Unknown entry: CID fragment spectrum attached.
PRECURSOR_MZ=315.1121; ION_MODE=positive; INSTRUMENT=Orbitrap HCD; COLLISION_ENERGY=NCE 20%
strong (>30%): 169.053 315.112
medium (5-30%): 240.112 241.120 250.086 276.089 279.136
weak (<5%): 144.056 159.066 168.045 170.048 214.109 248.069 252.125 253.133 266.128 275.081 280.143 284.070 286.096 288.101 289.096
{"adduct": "[M+H]+", "formula": "C15H15ClN6", "groups": "nitrile; pyrazole; aryl chloride; alkyne", "smiles": "C#CCN(C)c1c(C#N)cnn1-c1nn2c(c1Cl)CCCC2", "name": "Pyraclonil"}
